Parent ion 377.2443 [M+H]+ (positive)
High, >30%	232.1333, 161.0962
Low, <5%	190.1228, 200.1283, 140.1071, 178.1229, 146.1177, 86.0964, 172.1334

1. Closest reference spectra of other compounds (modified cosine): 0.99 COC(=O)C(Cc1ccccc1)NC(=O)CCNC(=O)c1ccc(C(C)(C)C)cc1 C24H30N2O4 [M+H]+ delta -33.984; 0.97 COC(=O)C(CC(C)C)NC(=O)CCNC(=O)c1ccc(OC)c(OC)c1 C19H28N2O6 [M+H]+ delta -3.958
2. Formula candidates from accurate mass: C18H33FN2O5 (-0.9 ppm), C14H29F5N6 (-1.0 ppm), C21H32N2O4 (+2.2 ppm); 15 CHNOPSFCl formulas within 5 ppm
3. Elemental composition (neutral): C21H32N2O4
4. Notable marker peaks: 86.0964 = leucine/isoleucine immonium
5. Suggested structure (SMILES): C(C)(C)CC(NC(=O)CCNC(=O)c1ccc(C(C)(C)C)cc1)C(=O)OC
6. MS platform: Orbitrap ID-X
7. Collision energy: 30% (normalized)
